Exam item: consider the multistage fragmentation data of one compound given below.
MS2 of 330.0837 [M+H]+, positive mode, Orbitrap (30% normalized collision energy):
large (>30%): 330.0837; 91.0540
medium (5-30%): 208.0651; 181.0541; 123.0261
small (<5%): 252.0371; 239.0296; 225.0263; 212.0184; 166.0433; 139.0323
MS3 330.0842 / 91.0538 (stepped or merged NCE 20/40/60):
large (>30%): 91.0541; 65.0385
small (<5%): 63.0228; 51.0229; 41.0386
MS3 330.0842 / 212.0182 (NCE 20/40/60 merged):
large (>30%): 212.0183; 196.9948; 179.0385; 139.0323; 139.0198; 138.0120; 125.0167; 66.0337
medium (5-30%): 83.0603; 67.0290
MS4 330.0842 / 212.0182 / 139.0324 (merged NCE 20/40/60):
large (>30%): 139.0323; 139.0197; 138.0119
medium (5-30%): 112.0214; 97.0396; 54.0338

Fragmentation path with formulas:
C15H16N5S2+, minus C8H9N5S2 gives C7H7+
{"formula": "C15H15N5S2", "smiles": "CSc1nc(C)cc(-n2cnc(SCc3ccccc3)n2)n1"}
